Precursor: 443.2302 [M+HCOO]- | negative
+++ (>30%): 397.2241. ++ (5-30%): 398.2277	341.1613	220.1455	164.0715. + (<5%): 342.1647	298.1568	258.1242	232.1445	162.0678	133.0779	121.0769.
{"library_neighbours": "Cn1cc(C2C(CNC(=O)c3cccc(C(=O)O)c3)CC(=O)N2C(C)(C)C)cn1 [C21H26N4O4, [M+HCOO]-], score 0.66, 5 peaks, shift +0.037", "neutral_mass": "398.2318", "formula": "C22H30N4O3", "precursor_ion": "C23H31N4O5-", "smiles": "COCc1ccc(C(=O)NCC2CC(=O)N(C(C)(C)C)C2c2cnn(C)c2)cc1", "instrument": "Bruker timsTOF Pro 2", "collision_energy": "40 eV", "ccs": "211.0"}
